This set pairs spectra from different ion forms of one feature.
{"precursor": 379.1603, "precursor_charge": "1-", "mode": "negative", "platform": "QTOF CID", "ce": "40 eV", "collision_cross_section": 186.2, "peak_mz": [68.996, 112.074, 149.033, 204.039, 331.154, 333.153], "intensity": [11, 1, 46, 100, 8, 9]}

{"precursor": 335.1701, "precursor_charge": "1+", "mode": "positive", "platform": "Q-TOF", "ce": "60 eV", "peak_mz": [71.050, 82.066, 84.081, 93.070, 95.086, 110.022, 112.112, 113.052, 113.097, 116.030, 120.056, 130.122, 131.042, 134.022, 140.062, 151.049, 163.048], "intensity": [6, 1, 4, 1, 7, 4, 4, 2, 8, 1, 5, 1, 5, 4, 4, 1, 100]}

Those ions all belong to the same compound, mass 334.1621 from 379.1603 as [M+HCOO]-; 334.1628 from 335.1701 as [M+H]+.
What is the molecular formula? C14H21F3N4O2. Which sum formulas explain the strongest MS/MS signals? from the [M+HCOO]- precursor, 333.153 C14H20F3N4O2-, 204.039 C7H5F3N3O-, 149.033 C5H4F3N2-, 68.996 CF3-. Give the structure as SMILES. C(=O)(NCc1cn(C)nc1C(F)(F)F)NC(CC)C1CCCO1.
